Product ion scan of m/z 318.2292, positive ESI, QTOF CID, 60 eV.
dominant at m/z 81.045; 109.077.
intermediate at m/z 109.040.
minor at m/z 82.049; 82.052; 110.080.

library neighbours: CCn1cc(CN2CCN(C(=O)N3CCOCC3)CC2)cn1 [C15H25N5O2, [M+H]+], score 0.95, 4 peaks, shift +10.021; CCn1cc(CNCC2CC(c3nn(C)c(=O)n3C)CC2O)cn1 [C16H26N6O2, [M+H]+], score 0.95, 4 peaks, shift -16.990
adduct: [M+H]+
neutral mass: 317.2216
candidate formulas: C17H27N5O (+1.1 ppm), C16H31NO5 (+5.4 ppm), C14H31N5OS (-9.5 ppm); 9 CHNOPSFCl formulas within 10 ppm
formula: C17H27N5O
fragments: 109.077 C6H9N2+; 109.040 C5H5N2O+; 81.045 C4H5N2+
name: N-[(1-ethyl-1H-pyrazol-4-yl)methyl]-N,5-dimethyl-1-(pentan-3-yl)-1H-pyrazole-3-carboxamide
smiles: CCC(CC)n1nc(C(=O)N(C)Cc2cnn(CC)c2)cc1C
